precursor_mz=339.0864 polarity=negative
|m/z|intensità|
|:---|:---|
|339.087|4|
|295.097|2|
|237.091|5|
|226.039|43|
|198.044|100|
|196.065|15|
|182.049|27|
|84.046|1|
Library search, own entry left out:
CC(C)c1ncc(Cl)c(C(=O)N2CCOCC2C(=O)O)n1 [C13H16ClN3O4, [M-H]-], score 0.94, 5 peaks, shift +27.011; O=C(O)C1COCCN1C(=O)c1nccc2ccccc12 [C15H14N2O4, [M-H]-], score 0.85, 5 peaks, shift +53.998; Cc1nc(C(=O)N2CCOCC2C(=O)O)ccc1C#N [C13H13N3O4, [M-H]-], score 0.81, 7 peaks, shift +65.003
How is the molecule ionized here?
[M-H]-
What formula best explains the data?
C14H17ClN4O4
Precursor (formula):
C14H16ClN4O4-
Exercise: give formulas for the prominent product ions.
237.091 C11H14ClN4-; 226.039 C9H9ClN3O2-; 198.044 C8H9ClN3O-; 182.049 C8H9ClN3-
Enter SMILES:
OC(=O)C1COCCN1C(=O)c1nc(N2CCCC2)ncc1Cl
Which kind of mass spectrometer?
Bruker timsTOF Pro 2
Which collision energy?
20/40/60 eV combined
Collision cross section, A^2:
177.1
